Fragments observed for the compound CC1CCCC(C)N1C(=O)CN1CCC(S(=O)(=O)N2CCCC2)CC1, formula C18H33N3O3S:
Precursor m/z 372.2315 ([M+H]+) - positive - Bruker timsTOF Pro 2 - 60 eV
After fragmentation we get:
>30% at m/z 84.0817 [C5H10N+] / 98.0973 [C6H12N+].
5-30% at m/z 82.0661 [C5H8N+] / 96.0818 [C6H10N+] / 97.0893 [C6H11N+] / 162.0586 [C6H12NO2S+].
<5% at m/z 70.0662 [C4H8N+].
